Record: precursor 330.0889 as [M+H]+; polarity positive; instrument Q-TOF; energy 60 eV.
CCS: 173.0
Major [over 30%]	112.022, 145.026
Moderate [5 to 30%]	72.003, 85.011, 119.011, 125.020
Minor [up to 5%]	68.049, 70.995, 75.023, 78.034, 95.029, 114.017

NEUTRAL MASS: 329.0810
FORMULA: C14H14F3N3OS
RDBE: 8
GROUPS: urea, benzene ring, thiazole, aryl fluoride
SMILES: Cc1cnc(CNC(=O)N(C)Cc2cc(F)c(F)c(F)c2)s1
